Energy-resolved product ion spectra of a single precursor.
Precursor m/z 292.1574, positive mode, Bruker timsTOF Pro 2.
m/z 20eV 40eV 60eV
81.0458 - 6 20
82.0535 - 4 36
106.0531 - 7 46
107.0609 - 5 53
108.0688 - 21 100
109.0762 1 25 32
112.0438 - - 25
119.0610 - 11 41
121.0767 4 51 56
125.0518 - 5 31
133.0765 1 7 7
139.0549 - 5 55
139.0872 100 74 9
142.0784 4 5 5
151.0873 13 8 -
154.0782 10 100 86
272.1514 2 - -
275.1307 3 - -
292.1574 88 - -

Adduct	[M+H]+
Fragments	154.0782 C7H9FN3+, 151.0873 C8H11N2O+, 139.0872 C7H11N2O+, 125.0518 C6H6FN2+, 112.0438 C5H5FN2+, 109.0762 C6H9N2+, 107.0609 C6H7N2+, 82.0535 C4H6N2+
Formula	C14H18FN5O
Smiles	CCc1ncnc(NCC2CCOC2c2ncc[nH]2)c1F
